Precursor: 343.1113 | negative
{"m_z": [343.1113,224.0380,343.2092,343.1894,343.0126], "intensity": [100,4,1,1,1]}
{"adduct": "[M-H]-", "candidate_formulas": "C18H20N2O3S (-2.6 ppm), C10H22ClFN6O2S (-3.4 ppm), C10H18F6N2O4 (+4.4 ppm); 43 CHNOPSFCl formulas within 5 ppm", "formula": "C18H20N2O3S", "fragments": "224.0380 C10H10NO3S-", "smiles": "Cc1cccc(C)c1NS(=O)(=O)c1ccc(C2CNC(=O)C2)cc1", "instrument": "Orbitrap ID-X", "collision_energy": "NCE 20"}
